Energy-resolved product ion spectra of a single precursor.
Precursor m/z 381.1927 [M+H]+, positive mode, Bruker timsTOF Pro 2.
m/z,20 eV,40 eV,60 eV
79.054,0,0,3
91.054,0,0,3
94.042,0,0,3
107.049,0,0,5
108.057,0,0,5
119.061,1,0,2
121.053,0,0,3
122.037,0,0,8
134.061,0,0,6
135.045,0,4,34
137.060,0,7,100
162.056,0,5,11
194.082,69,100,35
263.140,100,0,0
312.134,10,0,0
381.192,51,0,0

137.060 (C8H9O2+) becomes the base peak at high energy, while 263.140 (C14H19N2O3+) holds that role at low energy.
formula	C21H24N4O3
smiles	COc1ccc(CN2CCCC2c2nc3ccccc3[nH]2)cc1OCC(N)=O
